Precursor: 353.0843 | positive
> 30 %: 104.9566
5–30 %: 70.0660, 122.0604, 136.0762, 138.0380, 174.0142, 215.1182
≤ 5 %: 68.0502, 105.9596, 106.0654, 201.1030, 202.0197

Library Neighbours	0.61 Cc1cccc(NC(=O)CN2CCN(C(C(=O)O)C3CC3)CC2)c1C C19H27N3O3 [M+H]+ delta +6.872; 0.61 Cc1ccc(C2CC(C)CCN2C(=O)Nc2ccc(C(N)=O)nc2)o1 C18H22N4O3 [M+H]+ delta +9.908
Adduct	[M+H]+
Formula	C15H17ClN4O2S
Fragments	215.1182 C13H15N2O+; 202.0197 C7H9ClN3S+; 136.0762 C8H10NO+; 122.0604 C7H8NO+; 70.0660 C4H8N+
Rdbe	9
Smiles	COc1ccc(NC(=O)C2CCCN2Cc2nnsc2Cl)cc1
Instrument	Bruker timsTOF Pro 2
Collision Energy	40 eV
Ccs	176.9
